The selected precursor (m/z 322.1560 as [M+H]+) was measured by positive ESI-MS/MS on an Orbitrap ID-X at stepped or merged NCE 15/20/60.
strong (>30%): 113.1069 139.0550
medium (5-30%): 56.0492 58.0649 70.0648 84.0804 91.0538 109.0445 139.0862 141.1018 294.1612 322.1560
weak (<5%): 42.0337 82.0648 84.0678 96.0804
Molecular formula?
C16H20FN3O3
Substructure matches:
lactam, methoxy, urea, benzene ring, piperazine, aryl fluoride
Proposed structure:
COc1cc(F)cc(CNC(=O)N2CCN(C3CC3)C(=O)C2)c1
